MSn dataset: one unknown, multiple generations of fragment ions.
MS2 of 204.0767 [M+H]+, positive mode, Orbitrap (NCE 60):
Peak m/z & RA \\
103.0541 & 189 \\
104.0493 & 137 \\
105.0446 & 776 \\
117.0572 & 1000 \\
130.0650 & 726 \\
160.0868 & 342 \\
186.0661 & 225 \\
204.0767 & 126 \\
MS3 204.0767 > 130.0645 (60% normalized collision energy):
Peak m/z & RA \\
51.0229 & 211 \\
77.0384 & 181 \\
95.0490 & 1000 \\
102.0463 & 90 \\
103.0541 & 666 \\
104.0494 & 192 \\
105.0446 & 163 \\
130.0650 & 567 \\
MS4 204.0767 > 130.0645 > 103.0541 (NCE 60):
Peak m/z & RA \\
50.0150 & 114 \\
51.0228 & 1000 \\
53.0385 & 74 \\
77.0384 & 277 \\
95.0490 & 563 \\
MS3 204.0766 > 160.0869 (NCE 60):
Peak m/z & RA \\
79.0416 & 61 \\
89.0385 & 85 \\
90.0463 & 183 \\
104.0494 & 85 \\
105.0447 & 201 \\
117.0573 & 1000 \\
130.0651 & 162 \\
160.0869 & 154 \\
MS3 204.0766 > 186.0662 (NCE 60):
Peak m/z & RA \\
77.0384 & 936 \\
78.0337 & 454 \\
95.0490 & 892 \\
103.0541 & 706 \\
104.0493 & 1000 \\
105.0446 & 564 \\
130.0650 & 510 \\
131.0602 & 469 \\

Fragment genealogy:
C10H10N3O2+ -(CO2)-> C9H10N3+
C10H10N3O2+ -(H2O)-> C10H8N3O+
Molecular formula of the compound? C10H9N3O2. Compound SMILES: Cn1cc(C(=O)O)c(-c2ccncc2)n1. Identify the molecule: 1-methyl-3-(pyridin-4-yl)-1H-pyrazole-4-carboxylic acid.
